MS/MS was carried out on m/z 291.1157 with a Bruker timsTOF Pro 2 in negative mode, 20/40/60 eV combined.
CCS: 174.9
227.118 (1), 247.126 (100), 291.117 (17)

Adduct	[M-H]-
Formula	C15H17FN2O3
Fragments	247.126 C14H16FN2O-
Smiles	Cc1ncc(C(=O)O)cc1C(=O)N1CC2CCC2(CF)C1
Name	rac-5-[(1R,5R)-1-(fluoromethyl)-3-azabicyclo[3.2.0]heptane-3-carbonyl]-6-methylpyridine-3-carboxylic acid
